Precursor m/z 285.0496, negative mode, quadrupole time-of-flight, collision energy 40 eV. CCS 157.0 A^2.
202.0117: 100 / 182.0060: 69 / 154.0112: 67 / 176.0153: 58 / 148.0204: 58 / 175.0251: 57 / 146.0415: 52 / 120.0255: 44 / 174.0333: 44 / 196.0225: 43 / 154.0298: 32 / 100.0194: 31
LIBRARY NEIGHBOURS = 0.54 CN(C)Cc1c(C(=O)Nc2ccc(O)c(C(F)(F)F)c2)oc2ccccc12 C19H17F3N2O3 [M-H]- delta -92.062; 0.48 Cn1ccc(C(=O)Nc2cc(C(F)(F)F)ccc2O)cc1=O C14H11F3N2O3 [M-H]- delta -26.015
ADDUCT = [M-H]-
FORMULA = C12H9F3N2O3
FRAGMENTS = 202.0117 C8H3F3NO2-, 182.0060 C8H2F2NO2-, 176.0153 C9H3FNO2-, 175.0251 C7H4F3NO-, 154.0112 C7H2F2NO-, 100.0194 C7H2N-
SMILES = FC(F)(F)c1cc(NC(=O)Cc2ccon2)ccc1O
